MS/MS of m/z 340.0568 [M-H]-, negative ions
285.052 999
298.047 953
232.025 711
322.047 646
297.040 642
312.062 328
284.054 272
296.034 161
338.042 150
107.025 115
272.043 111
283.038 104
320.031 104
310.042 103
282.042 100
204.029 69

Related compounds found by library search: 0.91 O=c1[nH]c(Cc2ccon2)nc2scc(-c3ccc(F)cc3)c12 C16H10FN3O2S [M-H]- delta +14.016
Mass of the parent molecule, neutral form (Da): 341.0634
What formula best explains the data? C17H12FN3O2S
Key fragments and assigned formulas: 322.047 C17H9FN3OS-, 312.062 C16H11FN3OS-, 298.047 C15H9FN3OS-
Annotated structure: Cc1sc2nc(Cc3ccon3)[nH]c(=O)c2c1-c1ccc(F)cc1
Instrument: Bruker timsTOF Pro 2
Energy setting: 40 eV
Collision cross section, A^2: 180.2
